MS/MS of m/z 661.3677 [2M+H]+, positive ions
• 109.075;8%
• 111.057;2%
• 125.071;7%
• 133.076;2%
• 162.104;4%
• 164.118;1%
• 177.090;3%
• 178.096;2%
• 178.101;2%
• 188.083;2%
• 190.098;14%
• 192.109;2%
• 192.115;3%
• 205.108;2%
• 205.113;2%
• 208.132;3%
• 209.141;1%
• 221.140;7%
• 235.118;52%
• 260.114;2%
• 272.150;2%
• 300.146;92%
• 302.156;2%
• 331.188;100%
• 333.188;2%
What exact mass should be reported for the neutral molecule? 330.1804
Proposed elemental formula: C16H22N6O2
Parent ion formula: C32H45N12O4+
Structure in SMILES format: Cc1c(C2C(NCc3nc(C4CC4)no3)CC(=O)N2C)cnn1C
Which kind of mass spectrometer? Bruker timsTOF Pro 2
CE: 20/40/60 eV combined
Collision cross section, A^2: 259.9
